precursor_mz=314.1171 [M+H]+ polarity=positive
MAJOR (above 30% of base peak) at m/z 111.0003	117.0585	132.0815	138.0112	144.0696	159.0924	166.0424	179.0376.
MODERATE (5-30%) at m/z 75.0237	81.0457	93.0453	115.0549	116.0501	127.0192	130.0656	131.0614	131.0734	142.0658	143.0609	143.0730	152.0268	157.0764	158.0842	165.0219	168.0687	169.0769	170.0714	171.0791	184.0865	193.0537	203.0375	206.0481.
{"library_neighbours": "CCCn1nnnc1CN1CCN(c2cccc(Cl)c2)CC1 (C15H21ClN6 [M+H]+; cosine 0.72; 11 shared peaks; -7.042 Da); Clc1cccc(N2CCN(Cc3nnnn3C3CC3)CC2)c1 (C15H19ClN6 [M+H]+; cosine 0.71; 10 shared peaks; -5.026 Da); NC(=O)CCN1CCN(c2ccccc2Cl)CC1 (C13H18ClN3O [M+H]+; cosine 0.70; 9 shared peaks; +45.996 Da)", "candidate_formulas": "C16H16ClN5 (+1.3 ppm), C12H21ClFNO5 (+1.9 ppm), C15H21Cl2N3 (-4.6 ppm), C13H20ClN5S (-9.5 ppm); 47 CHNOPSFCl formulas within 10 ppm", "formula": "C16H16ClN5", "precursor_ion": "C16H17ClN5+", "rdbe": "11", "smiles": "CCc1c(NCc2ncccn2)cnn1-c1ccc(Cl)cc1", "instrument": "Bruker timsTOF Pro 2", "collision_energy": "60 eV", "ccs": "177.9"}
